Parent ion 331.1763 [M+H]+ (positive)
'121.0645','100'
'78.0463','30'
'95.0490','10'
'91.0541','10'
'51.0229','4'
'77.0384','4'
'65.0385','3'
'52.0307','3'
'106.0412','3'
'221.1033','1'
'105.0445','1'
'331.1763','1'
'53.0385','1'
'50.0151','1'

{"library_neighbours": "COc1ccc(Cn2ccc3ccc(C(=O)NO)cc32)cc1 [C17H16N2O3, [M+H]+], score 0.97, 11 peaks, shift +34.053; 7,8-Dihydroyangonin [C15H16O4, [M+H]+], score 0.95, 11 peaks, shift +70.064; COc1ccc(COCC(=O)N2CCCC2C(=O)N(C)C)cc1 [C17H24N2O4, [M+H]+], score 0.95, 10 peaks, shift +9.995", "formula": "C17H22N4O3", "fragments": "121.0645 C8H9O+; 95.0490 C6H7O+; 91.0541 C7H7+; 78.0463 C6H6+; 77.0384 C6H5+; 65.0385 C5H5+; 51.0229 C4H3+", "rdbe": "9", "groups": "methoxy; urea; benzene ring; morpholine; pyrazole", "smiles": "COc1ccc(Cn2ccc(NC(=O)N3CCOC(C)C3)n2)cc1", "instrument": "Orbitrap ID-X, MSn scans merged into one pseudo-MS2", "collision_energy": "stepped or merged NCE 20/30/40/60"}
